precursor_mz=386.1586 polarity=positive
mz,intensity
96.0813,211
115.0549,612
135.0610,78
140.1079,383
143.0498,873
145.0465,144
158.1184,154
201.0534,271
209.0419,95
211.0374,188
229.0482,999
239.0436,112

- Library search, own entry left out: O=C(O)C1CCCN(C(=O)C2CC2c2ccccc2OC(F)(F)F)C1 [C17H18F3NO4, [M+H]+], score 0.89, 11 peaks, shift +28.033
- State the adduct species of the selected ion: [M+H]+
- Possible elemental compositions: C15H24N5O5P (-0.5 ppm), C10H25ClN9O3P (+1.7 ppm), C19H22F3NO4 (+3.2 ppm), C9H21ClF5N9 (-4.0 ppm); 94 CHNOPSFCl formulas within 10 ppm
- Chemical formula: C19H22F3NO4
- Composition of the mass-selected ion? C19H23F3NO4+
- For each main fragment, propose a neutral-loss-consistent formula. 229.0482 C11H8F3O2+, 201.0534 C10H8F3O+, 140.1079 C8H14NO+
- Which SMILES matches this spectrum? O=C(O)CCC1CCCN(C(=O)C2CC2c2ccccc2OC(F)(F)F)C1
- Which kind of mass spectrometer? Bruker timsTOF Pro 2
- Collision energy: 40 eV
- CCS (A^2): 181.2
